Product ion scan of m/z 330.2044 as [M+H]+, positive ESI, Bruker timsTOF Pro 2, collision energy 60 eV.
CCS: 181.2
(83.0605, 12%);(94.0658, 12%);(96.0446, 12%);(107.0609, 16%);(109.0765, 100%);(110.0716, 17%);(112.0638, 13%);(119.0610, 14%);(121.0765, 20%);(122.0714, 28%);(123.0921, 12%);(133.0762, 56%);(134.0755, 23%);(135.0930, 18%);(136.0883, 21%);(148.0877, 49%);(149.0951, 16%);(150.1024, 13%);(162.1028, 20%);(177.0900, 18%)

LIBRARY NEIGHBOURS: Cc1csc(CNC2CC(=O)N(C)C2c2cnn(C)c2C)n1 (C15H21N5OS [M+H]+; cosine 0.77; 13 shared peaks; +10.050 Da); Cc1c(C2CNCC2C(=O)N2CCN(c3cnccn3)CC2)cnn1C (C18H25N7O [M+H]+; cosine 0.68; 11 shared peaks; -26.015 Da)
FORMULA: C16H23N7O
PRECURSOR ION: C16H24N7O+
FRAGMENTS: 148.0877 C8H10N3+, 133.0762 C8H9N2+, 109.0765 C6H9N2+
RDBE: 9
SMILES: Cc1c(C2C(NCc3nc(C4CC4)n[nH]3)CC(=O)N2C)cnn1C
